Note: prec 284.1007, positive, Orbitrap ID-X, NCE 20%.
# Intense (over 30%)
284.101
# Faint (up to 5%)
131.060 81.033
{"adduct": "[M+H]+", "candidate_formulas": "C8H18N3O6P (+0.4 ppm), C13H12F3N3O (+0.6 ppm), C9H14N7O2P (-4.4 ppm); 15 CHNOPSFCl formulas within 5 ppm", "formula": "C13H12F3N3O", "precursor_ion": "C13H13F3N3O+", "smiles": "O=C(Cc1c[nH]c2ncccc12)N1CC(C(F)(F)F)C1"}
